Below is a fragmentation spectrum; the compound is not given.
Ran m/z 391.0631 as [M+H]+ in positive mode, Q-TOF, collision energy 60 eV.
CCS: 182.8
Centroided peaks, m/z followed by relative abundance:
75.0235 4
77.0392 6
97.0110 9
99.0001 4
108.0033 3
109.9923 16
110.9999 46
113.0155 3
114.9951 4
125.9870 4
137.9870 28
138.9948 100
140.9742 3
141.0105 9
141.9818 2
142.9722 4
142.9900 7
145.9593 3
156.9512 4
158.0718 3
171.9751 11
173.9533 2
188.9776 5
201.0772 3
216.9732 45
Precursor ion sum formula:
C17H16ClN4O3S+
What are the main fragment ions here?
216.9732 C8H6ClO3S+, 188.9776 C7H6ClO2S+, 156.9512 C6H2ClOS+, 141.0105 C7H6ClO+, 138.9948 C7H4ClO+, 110.9999 C6H4Cl+, 77.0392 C6H5+, 75.0235 C6H3+
What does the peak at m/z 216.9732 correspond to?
C8H6ClO3S+
What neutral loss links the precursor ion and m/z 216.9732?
C9H10N4
Anyone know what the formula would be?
C17H15ClN4O3S
Note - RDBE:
12
What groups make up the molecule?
amide, benzene ring, aryl chloride
Predicted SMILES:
Cn1cnc(-c2cccc(NC(=O)c3ccc(Cl)c(S(C)(=O)=O)c3)c2)n1
